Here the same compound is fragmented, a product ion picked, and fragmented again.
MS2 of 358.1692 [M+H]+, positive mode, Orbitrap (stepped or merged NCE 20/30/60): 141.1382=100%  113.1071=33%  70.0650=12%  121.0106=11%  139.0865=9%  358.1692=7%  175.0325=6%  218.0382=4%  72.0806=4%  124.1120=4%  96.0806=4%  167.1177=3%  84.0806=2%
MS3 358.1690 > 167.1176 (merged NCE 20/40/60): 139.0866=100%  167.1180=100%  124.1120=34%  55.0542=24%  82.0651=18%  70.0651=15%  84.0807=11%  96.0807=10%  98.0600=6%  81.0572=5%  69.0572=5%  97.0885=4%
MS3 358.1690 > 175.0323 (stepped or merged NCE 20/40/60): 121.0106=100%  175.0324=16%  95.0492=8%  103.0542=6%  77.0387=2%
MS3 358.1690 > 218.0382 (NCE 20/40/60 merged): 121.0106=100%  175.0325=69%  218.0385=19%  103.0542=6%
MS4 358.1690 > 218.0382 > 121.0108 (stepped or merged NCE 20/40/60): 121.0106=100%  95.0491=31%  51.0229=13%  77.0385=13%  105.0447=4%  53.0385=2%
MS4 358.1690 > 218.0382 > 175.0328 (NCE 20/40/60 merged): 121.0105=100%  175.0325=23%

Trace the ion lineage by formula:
C18H24N5OS+ -(C9H9N3S)-> C9H15N2O+
C18H24N5OS+ -(C9H17N3O)-> C9H7N2S+
C18H24N5OS+ -(C8H16N2)-> C10H8N3OS+ -(CHNO)-> C9H7N2S+
1. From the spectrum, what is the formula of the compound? C18H23N5OS
2. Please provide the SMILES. O=C(NCc1nnc(-c2ccccc2)s1)N1CCC(N2CCCC2)C1
